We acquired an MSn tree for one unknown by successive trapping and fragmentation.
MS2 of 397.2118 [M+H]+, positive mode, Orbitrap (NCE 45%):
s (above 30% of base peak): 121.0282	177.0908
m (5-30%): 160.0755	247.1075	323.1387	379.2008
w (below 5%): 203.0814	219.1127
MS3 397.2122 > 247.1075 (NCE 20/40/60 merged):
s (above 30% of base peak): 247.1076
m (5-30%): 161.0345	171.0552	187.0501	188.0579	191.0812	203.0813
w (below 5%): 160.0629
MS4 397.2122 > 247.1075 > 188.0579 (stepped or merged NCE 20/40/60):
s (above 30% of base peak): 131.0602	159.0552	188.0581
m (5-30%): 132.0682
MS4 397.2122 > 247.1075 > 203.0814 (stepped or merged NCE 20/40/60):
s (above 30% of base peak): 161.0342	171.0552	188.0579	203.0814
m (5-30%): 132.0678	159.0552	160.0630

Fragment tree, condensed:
C23H29N2O4+ -(C10H14O)-> C13H15N2O3+ -(C3H7O)-> C10H8N2O2+
C23H29N2O4+ -(C10H14O)-> C13H15N2O3+ -(C2H4O)-> C11H11N2O2+
- What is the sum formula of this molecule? C23H28N2O4
- Resolved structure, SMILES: CCCCOc1ccc(C(=O)Nc2ccc(OC)c(N3CCCCC3=O)c2)cc1
